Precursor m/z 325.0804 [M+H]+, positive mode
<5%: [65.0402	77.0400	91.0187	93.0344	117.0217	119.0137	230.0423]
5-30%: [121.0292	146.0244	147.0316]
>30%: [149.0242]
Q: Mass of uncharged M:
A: 324.0722
Q: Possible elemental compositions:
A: C15H11F3N2O3 (+2.9 ppm), C7H15F3N4O5S (+4.9 ppm), C16H18FO2PS (-5.5 ppm), C11H20Cl2F2O4 (+7.6 ppm); 90 CHNOPSFCl formulas within 10 ppm
Q: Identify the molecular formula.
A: C15H11F3N2O3
Q: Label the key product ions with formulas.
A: 149.0242 C8H5O3+; 147.0316 C8H5NO2+
Q: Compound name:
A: N-(pyridin-2-yl)-N-(2,2,2-trifluoroethyl)-1,3-dioxaindane-4-carboxamide
Q: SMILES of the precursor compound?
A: C(=O)(c1cccc2c1OCO2)N(CC(F)(F)F)c1ccccn1
Q: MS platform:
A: Bruker timsTOF Pro 2
Q: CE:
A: 60 eV
